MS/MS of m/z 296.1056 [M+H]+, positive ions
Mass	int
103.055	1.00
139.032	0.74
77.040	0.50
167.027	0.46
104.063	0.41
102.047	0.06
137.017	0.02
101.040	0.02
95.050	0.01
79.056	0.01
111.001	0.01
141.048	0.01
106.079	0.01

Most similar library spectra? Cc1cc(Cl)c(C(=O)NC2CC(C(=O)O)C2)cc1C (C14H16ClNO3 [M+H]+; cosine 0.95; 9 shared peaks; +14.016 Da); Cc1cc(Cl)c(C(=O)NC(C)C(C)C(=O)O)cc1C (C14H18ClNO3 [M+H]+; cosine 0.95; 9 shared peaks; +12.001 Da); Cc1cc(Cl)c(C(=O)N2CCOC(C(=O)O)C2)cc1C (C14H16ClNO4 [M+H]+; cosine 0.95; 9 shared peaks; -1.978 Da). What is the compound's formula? C15H18ClNO3. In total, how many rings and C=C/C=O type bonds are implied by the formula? 7. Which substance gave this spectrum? 2-[1-(2-chloro-3,4-dimethylbenzamido)cyclobutyl]acetic acid. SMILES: N(C(=O)c1ccc(C)c(C)c1Cl)C1(CC(=O)O)CCC1. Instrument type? Bruker timsTOF Pro 2. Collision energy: 60 eV. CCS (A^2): 165.7.
